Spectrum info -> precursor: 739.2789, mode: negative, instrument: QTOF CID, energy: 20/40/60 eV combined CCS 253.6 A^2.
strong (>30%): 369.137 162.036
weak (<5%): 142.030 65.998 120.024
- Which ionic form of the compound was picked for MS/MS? [2M-H]-
- Neutral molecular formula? C19H19FN4O3
- Key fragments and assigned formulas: 369.137 C19H18FN4O3-; 162.036 C9H5FNO-; 142.030 C9H4NO-
- Substructures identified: amide, benzene ring, pyrazole, aryl fluoride
- Proposed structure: c1ccc(F)c(-c2cc(CNC(=O)c3n[nH]c4c3CC(C)OC4C)no2)c1
